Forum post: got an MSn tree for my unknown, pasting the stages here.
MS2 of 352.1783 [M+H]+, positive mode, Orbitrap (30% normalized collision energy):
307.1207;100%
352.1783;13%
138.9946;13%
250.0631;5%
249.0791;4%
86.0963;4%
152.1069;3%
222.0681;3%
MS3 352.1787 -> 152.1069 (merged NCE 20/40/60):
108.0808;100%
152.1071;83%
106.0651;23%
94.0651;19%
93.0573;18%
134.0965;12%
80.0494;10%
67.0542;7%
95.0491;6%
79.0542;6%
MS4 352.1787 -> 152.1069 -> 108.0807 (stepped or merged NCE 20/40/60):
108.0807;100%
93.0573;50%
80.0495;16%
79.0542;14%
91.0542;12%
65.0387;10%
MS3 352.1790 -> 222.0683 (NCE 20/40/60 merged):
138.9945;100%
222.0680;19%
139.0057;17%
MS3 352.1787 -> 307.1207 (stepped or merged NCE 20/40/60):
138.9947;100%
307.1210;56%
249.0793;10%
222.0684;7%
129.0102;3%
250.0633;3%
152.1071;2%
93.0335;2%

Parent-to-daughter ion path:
C18H27ClN3O2+ -(C9H13ClN2O)-> C9H14NO+ -(C2H4O)-> C7H10N+
C18H27ClN3O2+ -(C6H14N2O)-> C12H13ClNO+
C18H27ClN3O2+ -(C2H7N)-> C16H20ClN2O2+
MolecularFormula: C18H26ClN3O2
Putative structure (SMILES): CN(C)CCCNC(=O)C1CCN(C(=O)c2ccccc2Cl)CC1
